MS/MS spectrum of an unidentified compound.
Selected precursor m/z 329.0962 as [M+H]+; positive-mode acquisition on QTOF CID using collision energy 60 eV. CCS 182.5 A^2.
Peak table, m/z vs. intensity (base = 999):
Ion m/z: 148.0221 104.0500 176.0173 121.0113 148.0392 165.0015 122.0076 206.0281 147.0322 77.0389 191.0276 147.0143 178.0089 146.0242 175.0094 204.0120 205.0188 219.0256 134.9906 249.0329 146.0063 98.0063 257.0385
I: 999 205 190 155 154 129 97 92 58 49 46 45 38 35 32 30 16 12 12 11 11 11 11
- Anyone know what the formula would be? C17H16N2O3S
- Putative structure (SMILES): O=C(NC1CC12CCC2)c1cnc(-c2ccc3c(c2)OCO3)s1
